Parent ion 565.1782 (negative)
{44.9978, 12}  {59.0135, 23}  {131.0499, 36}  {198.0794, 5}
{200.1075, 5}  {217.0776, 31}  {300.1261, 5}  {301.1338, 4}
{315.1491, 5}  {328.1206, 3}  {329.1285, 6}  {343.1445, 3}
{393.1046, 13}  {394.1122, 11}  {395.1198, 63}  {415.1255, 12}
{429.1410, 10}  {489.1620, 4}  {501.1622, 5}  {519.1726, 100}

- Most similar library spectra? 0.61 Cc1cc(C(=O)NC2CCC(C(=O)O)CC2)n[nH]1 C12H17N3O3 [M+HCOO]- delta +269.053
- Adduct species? [M+HCOO]-
- Give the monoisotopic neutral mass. 520.1821
- Give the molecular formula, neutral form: C26H27F3N2O6
- Give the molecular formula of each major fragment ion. 519.1726 C26H26F3N2O6-, 501.1622 C26H24F3N2O5-, 489.1620 C25H24F3N2O5-, 343.1445 C22H19N2O2-, 200.1075 C13H14NO-, 131.0499 C9H7O-, 59.0135 C2H3O2-, 44.9978 CHO2-
- Calculate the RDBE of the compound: 13
- Groups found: amide; alcohol; benzene ring; indole; aryl fluoride
- Best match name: Tezacaftor
- Which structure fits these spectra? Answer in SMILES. CC(C)(CO)c1cc2cc(NC(=O)C3(c4ccc5c(c4)OC(F)(F)O5)CC3)c(F)cc2n1CC(O)CO
- Which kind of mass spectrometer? Orbitrap ID-X
- CE: merged NCE 15/20/60
